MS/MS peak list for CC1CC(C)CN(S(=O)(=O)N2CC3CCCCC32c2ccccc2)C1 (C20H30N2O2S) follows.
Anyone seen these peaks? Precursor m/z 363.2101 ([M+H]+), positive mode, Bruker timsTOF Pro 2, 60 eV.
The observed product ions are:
ABUNDANT (> 30 %): m/z 91.0543 [C7H7+] 98.0966 [C6H12N+] 112.1125 [C7H14N+] 129.0702 [C10H9+]
LESS ABUNDANT (5–30 %): m/z 70.0648 [C4H8N+] 77.0382 [C6H5+] 83.0852 [C6H11+] 84.0823 [C5H10N+] 105.0704 [C8H9+] 115.0546 [C9H7+] 117.0699 [C9H9+] 127.0542 [C10H7+] 128.0624 [C10H8+] 143.0859 [C11H11+]
LOW ABUNDANCE (≤ 5 %): m/z 110.0966 [C7H12N+] 114.1276 [C7H16N+]
CCS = 177.1
